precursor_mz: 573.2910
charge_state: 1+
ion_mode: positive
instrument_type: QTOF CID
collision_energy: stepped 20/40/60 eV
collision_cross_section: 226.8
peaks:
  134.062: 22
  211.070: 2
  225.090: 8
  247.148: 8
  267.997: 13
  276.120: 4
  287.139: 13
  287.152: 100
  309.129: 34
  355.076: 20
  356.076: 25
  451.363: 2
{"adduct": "[2M+H]+", "neutral_mass": "286.1430", "formula": "C15H18N4O2", "rdbe": "9", "smiles": "CN(Cc1cccc(C(N)=O)c1)Cc1nnc(C2CC2)o1"}
